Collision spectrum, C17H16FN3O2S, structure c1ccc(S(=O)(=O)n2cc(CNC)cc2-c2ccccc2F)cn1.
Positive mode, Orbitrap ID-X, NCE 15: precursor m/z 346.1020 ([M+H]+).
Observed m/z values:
Abundant, over 30%:
315.0594
Less abundant, 5 to 30%:
173.0635
